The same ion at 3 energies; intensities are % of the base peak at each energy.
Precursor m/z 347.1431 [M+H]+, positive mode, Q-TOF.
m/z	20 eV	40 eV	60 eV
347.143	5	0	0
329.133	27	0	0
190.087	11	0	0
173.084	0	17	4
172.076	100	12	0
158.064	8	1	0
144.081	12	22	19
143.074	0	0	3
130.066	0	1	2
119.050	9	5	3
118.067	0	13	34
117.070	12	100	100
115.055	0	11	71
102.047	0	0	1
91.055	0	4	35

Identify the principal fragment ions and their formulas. 329.133 C18H21N2O2S+; 173.084 C11H11NO+; 172.076 C11H10NO+; 144.081 C10H10N+; 118.067 C5H12NS+; 91.055 C7H7+
Elemental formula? C18H22N2O3S
Inferred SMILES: Cc1ccc(-c2nc(CS(=O)CC(=O)NC3CCCC3)co2)cc1
